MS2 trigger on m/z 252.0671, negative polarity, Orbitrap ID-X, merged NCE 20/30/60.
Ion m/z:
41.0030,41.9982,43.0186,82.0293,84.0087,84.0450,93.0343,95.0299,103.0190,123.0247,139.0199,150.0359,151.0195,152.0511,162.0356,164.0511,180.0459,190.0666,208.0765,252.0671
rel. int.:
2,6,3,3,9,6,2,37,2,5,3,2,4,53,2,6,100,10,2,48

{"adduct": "[M-H]-", "neutral_mass": "253.0750", "precursor_ion": "C12H11FNO4-", "fragments": "190.0666 C11H9FNO-, 95.0299 C6H4F-, 84.0087 C3H2NO2-", "diagnostic_ions": "41.9982 = cyanate", "formula": "C12H12FNO4", "rdbe": "7", "groups": "carboxylic acid; amide; alcohol; benzene ring; pyrrolidine; aryl fluoride", "smiles": "O=C(O)C1CC(O)CN1C(=O)c1ccc(F)cc1"}
